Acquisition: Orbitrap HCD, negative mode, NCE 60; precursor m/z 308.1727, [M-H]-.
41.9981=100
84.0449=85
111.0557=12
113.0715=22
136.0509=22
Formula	C14H23N5O3
Name	N-[1-(2-methoxyethyl)-3,5-dimethyl-1H-pyrazol-4-yl]-2-methyl-3-oxopiperazine-1-carboxamide
Smiles	n1c(C)c(NC(=O)N2CCNC(=O)C2C)c(C)n1CCOC
